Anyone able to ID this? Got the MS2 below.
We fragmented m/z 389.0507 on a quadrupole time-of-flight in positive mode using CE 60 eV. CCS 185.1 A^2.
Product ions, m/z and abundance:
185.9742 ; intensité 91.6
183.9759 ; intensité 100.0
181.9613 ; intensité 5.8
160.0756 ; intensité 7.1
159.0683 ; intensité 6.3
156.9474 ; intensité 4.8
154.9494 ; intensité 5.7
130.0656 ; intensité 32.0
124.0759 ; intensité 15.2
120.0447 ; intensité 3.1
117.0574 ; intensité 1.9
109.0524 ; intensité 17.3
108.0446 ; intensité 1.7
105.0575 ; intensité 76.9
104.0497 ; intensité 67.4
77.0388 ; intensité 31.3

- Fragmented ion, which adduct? [M+H]+
- What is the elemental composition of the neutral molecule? C18H17BrN2O3
- Which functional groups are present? amide, lactam, methoxy, benzene ring, aryl bromide
- Inferred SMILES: COc1ccccc1NC(=O)C1CC(=O)N(c2ccccc2Br)C1
